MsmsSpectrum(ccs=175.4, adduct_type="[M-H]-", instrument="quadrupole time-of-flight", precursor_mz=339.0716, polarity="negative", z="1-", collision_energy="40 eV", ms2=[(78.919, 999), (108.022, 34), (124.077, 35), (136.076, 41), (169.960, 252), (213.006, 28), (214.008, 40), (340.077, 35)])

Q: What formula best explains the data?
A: C15H21BrN2O2
Q: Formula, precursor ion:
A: C15H20BrN2O2-
Q: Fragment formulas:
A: 169.960 C6H5BrN-, 136.076 C8H10NO-, 124.077 C7H10NO-, 108.022 C6H4O2-, 78.919 Br-
Q: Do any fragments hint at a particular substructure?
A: 78.919 = bromide
Q: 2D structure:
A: CC1OCCCC1C(=O)NCCNc1cccc(Br)c1
